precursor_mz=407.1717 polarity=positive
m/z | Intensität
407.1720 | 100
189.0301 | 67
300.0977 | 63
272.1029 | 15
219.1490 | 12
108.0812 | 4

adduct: [M+H]+
formula: C22H22N4O4
fragments: 300.0977 C15H14N3O4+; 272.1029 C14H14N3O3+; 219.1490 C13H19N2O+; 189.0301 C9H5N2O3+; 108.0812 C7H10N+
smiles: CN(C(=O)C1CCN(C(=O)c2ccc3[nH]nc(C(=O)O)c3c2)CC1)c1ccccc1
instrument: Bruker timsTOF Pro 2
collision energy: 20 eV
ccs: 199.6
